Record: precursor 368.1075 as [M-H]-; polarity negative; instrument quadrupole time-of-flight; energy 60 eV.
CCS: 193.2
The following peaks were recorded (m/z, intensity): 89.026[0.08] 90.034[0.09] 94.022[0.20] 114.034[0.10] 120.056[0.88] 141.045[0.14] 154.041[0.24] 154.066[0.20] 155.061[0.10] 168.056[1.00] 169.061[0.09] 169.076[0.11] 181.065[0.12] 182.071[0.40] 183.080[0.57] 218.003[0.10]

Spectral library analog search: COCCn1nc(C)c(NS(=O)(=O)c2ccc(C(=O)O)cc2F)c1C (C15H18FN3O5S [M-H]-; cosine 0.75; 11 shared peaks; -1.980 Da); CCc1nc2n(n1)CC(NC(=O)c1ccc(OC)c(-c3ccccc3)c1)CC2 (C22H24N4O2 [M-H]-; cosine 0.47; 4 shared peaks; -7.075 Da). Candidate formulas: C11H21ClFN7O2S (-0.6 ppm), C19H16F5NO (-1.2 ppm), C14H22F3N3OS2 (-2.3 ppm), C16H20FN3O4S (-2.9 ppm), C8H22ClF2N7O3S (-3.7 ppm); 104 CHNOPSFCl formulas within 10 ppm. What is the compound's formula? C16H20FN3O4S. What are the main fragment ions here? 120.056 C6H6N3-, 94.022 C6H3F-, 90.034 C6H4N-. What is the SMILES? c1cc(S(=O)(=O)Nc2cnn(CC(C)C)c2CC)c(F)cc1C(=O)O.
